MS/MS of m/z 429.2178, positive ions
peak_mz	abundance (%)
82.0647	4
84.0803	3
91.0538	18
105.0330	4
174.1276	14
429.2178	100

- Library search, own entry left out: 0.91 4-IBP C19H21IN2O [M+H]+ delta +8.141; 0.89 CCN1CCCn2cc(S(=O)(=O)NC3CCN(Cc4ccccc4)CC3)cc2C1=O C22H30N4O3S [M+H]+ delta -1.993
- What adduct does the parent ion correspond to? [M+H]+
- Determine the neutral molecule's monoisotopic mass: 428.2100
- Give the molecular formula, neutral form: C27H28N2O3
- Annotate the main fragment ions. 174.1276 C12H16N+; 91.0538 C7H7+; 82.0647 C5H8N+
- Proposed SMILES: O=C(COc1ccc(C(=O)c2ccccc2)cc1)NC1CCN(Cc2ccccc2)CC1
- Identity: AdipoRon
- Instrument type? Orbitrap ID-X
- Energy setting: NCE 20%
